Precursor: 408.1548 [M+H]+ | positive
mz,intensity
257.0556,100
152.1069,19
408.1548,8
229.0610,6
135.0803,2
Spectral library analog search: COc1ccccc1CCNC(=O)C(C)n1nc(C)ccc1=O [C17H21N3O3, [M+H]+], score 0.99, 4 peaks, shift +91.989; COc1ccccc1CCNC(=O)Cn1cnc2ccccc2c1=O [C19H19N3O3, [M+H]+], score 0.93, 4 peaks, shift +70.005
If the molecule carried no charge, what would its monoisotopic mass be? 407.1481
Provide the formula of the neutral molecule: C22H21N3O5
What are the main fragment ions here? 257.0556 C13H9N2O4+, 229.0610 C12H9N2O3+, 152.1069 C9H14NO+
SMILES: COc1ccccc1CCNC(=O)Cn1nc(-c2ccc3c(c2)OCO3)ccc1=O
Which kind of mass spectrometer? Orbitrap ID-X
CE: NCE 15
